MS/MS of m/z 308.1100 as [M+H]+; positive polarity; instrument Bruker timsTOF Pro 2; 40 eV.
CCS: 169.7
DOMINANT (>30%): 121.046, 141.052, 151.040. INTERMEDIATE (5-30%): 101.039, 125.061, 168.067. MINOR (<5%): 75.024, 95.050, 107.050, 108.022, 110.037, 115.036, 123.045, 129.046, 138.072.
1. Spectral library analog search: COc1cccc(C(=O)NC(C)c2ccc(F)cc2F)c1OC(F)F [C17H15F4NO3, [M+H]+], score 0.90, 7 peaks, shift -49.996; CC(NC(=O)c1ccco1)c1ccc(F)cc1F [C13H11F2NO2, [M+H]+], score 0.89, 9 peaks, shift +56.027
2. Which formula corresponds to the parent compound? C16H15F2NO3
3. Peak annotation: 168.067 C8H10NO3+, 151.040 C8H7O3+, 141.052 C8H7F2+
4. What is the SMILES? COc1ccc(C(=O)NC(C)c2ccc(F)cc2F)c(O)c1
5. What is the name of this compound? N-[1-(2,4-difluorophenyl)ethyl]-2-hydroxy-4-methoxybenzamide
